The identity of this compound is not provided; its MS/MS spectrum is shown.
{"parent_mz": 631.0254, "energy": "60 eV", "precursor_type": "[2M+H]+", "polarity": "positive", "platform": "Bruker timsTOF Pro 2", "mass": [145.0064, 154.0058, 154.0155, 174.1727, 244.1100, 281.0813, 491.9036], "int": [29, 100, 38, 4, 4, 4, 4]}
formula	C11H10ClN3O4S
smiles	c1c(NS(=O)(=O)c2cn(C)cn2)ccc(C(=O)O)c1Cl
